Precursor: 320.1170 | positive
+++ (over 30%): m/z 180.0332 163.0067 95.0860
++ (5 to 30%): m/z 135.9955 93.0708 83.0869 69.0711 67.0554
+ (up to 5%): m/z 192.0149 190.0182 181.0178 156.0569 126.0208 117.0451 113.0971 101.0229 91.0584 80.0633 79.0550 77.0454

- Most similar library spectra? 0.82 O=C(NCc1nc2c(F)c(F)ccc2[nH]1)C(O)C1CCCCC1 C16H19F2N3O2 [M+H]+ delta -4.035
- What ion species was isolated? [M+H]+
- neutral_monoisotopic_mass: 319.1088
- Formulas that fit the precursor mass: C12H19FN3O4P (0.0 ppm), C16H18ClN3O2 (+3.0 ppm), C9H20F3N5S2 (-4.7 ppm), C13H18FNO7 (+9.4 ppm), C10H17N5O7 (-9.6 ppm); 53 CHNOPSFCl formulas within 10 ppm
- From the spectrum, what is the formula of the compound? C16H18ClN3O2
- Product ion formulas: 190.0182 C9H5ClN3+, 180.0332 C8H7ClN3+, 163.0067 C8H4ClN2+, 95.0860 C7H11+, 93.0708 C7H9+, 83.0869 C6H11+, 69.0711 C5H9+, 67.0554 C5H7+
- What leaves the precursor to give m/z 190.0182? C7H14O2
- 2D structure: CCC1(C(=O)Nc2ccc3cc(Cl)cnc3n2)CCOCC1
- Instrument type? Bruker timsTOF Pro 2
- Which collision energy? 60 eV
- CCS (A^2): 174.1
